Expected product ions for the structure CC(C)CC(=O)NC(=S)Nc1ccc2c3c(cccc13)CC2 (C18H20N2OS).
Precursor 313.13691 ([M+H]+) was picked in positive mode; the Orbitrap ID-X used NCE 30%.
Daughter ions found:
229.07952 100 C13H13N2S+
219.09522 2
212.05285 22 C13H10NS+
195.09156 2
170.09642 33 C12H12N+
154.07761 9 C12H10+
131.06024 3
102.09117 78 C5H12NO+
85.06463 5 C5H9O+
57.06979 7 C4H9+
